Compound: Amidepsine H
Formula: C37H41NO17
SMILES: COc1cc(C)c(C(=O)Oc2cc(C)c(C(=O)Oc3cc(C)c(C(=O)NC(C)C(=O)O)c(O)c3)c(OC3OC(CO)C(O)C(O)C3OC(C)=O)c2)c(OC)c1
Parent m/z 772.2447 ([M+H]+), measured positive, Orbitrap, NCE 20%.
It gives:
109.0285: 9 / 127.0391: 6 / 169.0500: 4 / 179.0707: 100 / 187.0606: 5
205.0712: 12
